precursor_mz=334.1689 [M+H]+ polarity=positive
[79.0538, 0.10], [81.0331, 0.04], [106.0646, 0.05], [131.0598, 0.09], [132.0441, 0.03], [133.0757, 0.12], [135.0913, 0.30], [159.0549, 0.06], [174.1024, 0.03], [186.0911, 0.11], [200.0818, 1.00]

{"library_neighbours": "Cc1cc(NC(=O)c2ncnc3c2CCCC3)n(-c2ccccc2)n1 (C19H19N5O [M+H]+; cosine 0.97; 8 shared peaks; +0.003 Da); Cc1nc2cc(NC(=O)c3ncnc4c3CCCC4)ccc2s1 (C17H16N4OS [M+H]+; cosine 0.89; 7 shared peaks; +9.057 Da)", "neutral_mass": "333.1623", "formula": "C16H23N5OS", "fragments": "106.0646 C7H8N+, 81.0331 C5H5O+, 79.0538 C6H7+", "smiles": "Cc1ccc(CNn2cnnc2SCC(=O)NC(C)(C)C)cc1", "instrument": "Orbitrap ID-X", "collision_energy": "NCE 60"}
